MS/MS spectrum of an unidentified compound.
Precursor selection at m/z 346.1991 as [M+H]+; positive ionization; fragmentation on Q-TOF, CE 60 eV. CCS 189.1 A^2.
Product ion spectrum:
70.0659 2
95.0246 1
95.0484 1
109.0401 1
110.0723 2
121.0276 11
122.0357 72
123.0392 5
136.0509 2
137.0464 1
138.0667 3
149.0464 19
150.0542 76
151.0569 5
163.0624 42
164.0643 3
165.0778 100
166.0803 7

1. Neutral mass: 345.1913
2. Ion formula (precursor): C16H24N7O2+
3. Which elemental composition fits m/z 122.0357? C5H4N3O+
4. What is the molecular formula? C16H23N7O2
5. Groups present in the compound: aniline nitrogen; urea; pyrrolidine; pyrimidine
6. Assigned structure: CC(C)c1nc(C2CCCN2C(=O)Nc2cnc(N(C)C)nc2)no1
